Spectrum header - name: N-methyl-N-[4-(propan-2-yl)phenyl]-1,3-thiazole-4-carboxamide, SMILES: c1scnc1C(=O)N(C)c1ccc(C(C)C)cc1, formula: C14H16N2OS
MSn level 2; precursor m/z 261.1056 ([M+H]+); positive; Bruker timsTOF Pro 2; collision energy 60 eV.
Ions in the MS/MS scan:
83.9902 87 C3H2NS+
111.9855 100 C4H2NOS+
119.0734 11
132.0812 4 C9H10N+
133.0887 3 C9H11N+
134.0967 11 C9H12N+
Ion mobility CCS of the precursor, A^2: 156.4
